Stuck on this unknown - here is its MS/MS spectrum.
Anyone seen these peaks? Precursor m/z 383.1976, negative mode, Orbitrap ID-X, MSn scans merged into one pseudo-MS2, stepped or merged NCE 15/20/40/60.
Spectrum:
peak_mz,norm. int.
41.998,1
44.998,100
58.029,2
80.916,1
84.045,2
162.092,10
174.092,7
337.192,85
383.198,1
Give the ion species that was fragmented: [M+HCOO]-. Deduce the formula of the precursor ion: C22H27N2O4-. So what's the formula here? C21H26N2O2. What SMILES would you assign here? CC(NC(=O)CCCC(=O)NC(C)c1ccccc1)c1ccccc1. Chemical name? N,N'-bis(1-phenylethyl)pentanediamide.
